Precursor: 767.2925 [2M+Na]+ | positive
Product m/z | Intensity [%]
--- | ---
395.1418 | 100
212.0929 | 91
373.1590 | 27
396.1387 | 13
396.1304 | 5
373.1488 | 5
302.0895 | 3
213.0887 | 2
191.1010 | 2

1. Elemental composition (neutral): C20H24N2O3S
2. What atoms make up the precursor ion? C40H48N4NaO6S2+
3. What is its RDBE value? 10
4. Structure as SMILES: Cc1cc(C)c(S(=O)(=O)Nc2ccc(C(=O)N3CCCC3)cc2)c(C)c1
5. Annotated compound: 2,4,6-trimethyl-N-[4-(pyrrolidine-1-carbonyl)phenyl]benzene-1-sulfonamide
6. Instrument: Bruker timsTOF Pro 2
7. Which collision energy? 60 eV
8. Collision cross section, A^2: 286.1
